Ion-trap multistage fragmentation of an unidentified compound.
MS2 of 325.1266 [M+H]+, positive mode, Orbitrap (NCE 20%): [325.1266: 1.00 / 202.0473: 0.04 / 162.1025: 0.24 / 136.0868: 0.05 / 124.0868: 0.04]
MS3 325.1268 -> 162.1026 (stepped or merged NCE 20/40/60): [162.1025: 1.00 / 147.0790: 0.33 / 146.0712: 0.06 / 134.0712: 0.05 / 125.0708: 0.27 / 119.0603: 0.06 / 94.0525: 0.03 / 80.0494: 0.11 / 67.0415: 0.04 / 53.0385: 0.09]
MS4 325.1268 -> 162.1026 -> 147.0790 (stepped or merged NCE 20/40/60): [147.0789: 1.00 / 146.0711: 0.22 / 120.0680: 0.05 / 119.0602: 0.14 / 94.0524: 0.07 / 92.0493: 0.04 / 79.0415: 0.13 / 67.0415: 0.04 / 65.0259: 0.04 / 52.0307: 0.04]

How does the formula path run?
C15H16F3N4O+ -(C6H4F3NO)-> C9H12N3+ -(CH3)-> C8H9N3+
{"formula": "C15H15F3N4O", "smiles": "CCc1cnc(N2CC(Oc3ccnc(C(F)(F)F)c3)C2)nc1"}
